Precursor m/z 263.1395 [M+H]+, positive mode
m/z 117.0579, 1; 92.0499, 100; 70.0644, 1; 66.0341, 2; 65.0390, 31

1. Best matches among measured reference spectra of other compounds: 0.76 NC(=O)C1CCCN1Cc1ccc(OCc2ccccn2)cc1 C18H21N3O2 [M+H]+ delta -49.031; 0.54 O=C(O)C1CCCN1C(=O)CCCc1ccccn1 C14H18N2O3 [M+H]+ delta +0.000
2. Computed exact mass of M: 262.1317
3. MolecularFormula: C14H18N2O3
4. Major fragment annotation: 92.0499 C6H6N+
5. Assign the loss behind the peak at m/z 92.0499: C8H13NO3
6. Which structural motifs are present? carboxylic acid; amide; pyridine
7. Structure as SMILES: Cc1cccc(C(=O)N(CC(C)C(=O)O)C2CC2)n1
8. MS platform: Bruker timsTOF Pro 2
9. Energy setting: 60 eV
10. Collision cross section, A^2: 155.9
